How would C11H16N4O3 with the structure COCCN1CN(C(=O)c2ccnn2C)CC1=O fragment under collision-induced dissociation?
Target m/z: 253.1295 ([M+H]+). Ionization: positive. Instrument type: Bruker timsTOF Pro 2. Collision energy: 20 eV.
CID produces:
138.0666: 100% C6H8N3O+ / 88.0758: 21% C4H10NO+ / 166.0616: 19% C7H8N3O2+ / 253.1296: 17% C11H17N4O3+ / 109.0397: 11% C5H5N2O+ /
150.0664: 4% C7H8N3O+ / 127.0865: 2% C6H11N2O+
Collision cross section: 164.3
